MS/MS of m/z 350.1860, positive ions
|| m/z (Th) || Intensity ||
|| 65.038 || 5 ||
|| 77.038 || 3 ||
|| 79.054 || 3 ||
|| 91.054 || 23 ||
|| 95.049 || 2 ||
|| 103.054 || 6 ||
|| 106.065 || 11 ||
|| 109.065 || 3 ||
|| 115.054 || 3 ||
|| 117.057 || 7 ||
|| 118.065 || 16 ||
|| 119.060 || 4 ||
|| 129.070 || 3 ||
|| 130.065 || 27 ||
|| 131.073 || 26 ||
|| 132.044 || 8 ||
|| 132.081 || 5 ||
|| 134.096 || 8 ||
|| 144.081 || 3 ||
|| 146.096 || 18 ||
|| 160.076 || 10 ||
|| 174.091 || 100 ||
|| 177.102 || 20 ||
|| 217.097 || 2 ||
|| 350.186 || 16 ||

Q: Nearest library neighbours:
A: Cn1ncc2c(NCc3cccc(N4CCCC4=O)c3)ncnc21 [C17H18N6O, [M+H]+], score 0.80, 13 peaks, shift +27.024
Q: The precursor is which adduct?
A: [M+H]+
Q: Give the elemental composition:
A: C21H23N3O2
Q: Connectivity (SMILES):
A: Cc1ccc(N2CC(NC(=O)N3CCCc4ccccc43)CC2=O)cc1
Q: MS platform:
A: Orbitrap ID-X, MSn scans merged into one pseudo-MS2
Q: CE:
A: stepped or merged NCE 20/30/40/60
